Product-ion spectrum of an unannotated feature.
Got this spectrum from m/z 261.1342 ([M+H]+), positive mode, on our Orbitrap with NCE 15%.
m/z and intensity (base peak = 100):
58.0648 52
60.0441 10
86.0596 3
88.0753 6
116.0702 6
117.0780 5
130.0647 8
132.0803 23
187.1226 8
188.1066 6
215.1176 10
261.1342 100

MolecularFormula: C13H16N4O2. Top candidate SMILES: CC(O)CNC(=O)Cn1cc(-c2ccccc2)nn1.
